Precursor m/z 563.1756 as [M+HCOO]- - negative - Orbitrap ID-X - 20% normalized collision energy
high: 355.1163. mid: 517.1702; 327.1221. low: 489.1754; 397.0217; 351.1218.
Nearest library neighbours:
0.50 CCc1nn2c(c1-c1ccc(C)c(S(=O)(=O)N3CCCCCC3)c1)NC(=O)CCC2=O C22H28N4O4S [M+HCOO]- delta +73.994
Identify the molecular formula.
C26H30O11
Structural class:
Flavonoids / Flavonoid glycosides
NP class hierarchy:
Shikimates and Phenylpropanoids / Flavonoids
Structure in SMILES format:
CC(C)=CCc1c(OC2OC(CO)C(O)C(O)C2O)cc(O)c2c1OC(c1ccc(O)cc1)C(O)C2=O
Proposed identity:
Phellamurin
Which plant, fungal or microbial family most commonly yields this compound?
Rutaceae
